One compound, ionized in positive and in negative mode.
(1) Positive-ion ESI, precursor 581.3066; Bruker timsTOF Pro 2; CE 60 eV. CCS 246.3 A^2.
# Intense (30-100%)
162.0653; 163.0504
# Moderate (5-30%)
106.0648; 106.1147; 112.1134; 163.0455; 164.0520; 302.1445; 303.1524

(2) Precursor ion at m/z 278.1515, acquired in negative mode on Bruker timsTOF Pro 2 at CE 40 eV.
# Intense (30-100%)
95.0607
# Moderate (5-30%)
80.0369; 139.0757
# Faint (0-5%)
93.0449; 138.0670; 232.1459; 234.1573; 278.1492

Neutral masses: 279.1587 from 581.3066 as [2M+Na]+, 279.1588 from 278.1515 as [M-H]-.
Question: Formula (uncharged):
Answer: C14H21N3O3
Question: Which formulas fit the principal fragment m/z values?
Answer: from the [2M+Na]+ precursor, 163.0504 C8H7N2O2+, 162.0653 C8H8N3O+, 112.1134 C7H14N+
Question: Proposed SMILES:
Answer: Cc1c(C(=O)NC2(C(=O)O)CCCCCC2)cnn1C
Question: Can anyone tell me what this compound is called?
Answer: 1-(1,5-dimethyl-1H-pyrazole-4-amido)cycloheptane-1-carboxylic acid
